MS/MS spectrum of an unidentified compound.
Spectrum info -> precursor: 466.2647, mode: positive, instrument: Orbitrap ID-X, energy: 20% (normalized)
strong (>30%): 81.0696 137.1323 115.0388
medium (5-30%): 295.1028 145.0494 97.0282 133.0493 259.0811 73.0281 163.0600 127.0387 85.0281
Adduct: [M+NH4]+
Formula: C21H36O10
Class: Lipids and lipid-like molecules > Fatty Acyls > Fatty acyl glycosides
Smiles: C=CC(C)(CCC=C(C)C)OC1OC(COC2OCC(O)C(O)C2O)C(O)C(O)C1O
Name: (R)-Linalyl beta-vicianoside
Reported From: Vincetoxicum mongolicum
